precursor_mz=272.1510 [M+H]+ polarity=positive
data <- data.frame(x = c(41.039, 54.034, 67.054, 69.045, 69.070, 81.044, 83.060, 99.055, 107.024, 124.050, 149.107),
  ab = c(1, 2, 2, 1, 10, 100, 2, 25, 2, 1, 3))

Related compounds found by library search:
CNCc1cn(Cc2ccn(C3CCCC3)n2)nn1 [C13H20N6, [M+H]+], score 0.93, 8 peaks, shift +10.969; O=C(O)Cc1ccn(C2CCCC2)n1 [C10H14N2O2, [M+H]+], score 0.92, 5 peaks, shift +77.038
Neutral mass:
271.1433
What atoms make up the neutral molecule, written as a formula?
C14H17N5O
Product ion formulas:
81.044 C4H5N2+; 69.070 C5H9+
Proposed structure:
O=C(NCc1ccn(C2CCCC2)n1)c1cncnc1
Which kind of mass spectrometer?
Orbitrap ID-X
Energy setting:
60% (normalized)
